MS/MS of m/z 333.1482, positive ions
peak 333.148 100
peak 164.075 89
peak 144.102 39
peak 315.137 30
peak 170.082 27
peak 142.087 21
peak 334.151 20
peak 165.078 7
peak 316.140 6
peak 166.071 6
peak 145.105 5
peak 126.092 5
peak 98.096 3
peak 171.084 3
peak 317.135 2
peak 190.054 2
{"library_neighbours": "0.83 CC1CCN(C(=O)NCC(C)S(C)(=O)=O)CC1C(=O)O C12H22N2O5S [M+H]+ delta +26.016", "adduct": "[M+H]+", "formula": "C14H24N2O5S", "fragments": "315.137 C14H23N2O4S+; 164.075 C6H14NO2S+; 144.102 C7H14NO2+", "name": "1-{[(1,1-dioxo-1lambda6-thian-2-yl)methyl]carbamoyl}-5-methylpiperidine-3-carboxylic acid", "smiles": "CC1CC(C(=O)O)CN(C(=O)NCC2CCCCS2(=O)=O)C1", "instrument": "Bruker timsTOF Pro 2", "collision_energy": "20 eV", "ccs": "170.8"}
